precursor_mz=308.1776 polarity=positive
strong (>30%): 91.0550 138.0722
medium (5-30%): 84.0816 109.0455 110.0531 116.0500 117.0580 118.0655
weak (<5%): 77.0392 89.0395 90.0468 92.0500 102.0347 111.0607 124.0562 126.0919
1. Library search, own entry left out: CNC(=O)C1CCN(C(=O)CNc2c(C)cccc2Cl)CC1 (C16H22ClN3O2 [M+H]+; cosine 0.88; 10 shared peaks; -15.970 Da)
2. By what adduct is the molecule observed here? [M+H]+
3. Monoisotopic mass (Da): 307.1696
4. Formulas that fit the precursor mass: C17H26NO2P (+0.7 ppm), C16H22FN3O2 (+2.3 ppm), C14H27FNO3P (-3.0 ppm), C19H21N3O (+6.1 ppm), C11H20F3N7 (-9.5 ppm); 15 CHNOPSFCl formulas within 10 ppm
5. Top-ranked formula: C16H22FN3O2
6. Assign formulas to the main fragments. 138.0722 C8H9FN+, 118.0655 C8H8N+, 116.0500 C8H6N+, 110.0531 C7H7F+, 109.0455 C7H6F+, 84.0816 C5H10N+
7. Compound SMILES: CC(=O)N1CCC(NC(=O)CNc2cccc(C)c2F)CC1
8. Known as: N-(1-acetylpiperidin-4-yl)-2-[(2-fluoro-3-methylphenyl)amino]acetamide
9. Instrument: Bruker timsTOF Pro 2
10. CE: 60 eV
11. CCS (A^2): 169.0
